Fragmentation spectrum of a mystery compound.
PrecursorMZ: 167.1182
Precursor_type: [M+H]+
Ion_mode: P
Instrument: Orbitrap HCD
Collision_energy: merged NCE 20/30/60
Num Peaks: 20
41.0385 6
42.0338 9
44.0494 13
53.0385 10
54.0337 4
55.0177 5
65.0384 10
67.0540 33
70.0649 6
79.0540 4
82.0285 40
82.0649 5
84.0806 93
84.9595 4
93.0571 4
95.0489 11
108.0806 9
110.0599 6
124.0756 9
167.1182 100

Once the [M+H]+ adduct is accounted for, M = 167.1182 - 1.0073 = 166.1109 Da.
Only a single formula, C9H14N2O, lies within 5 ppm of the measured mass (+1.9 ppm, RDBE 4).
Interpretation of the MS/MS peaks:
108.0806 C7H10N+, loss of C2H5NO
95.0489 C6H7O+, loss of C3H8N2
84.0806 C5H10N+, loss of C4H5NO
82.0285 C4H4NO+, loss of C5H11N
67.0540 C5H7+, loss of C4H8N2O
65.0384 C5H5+, loss of C4H10N2O
53.0385 C4H5+, loss of C5H10N2O
44.0494 C2H6N+, loss of C7H9NO
42.0338 C2H4N+, loss of C7H11NO
For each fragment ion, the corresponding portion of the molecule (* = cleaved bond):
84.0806 *C1CCCN1C
82.0285 *c1cc(C)no1
Conclusion: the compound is n1oc(C2CCCN2C)cc1C, formula C9H14N2O.
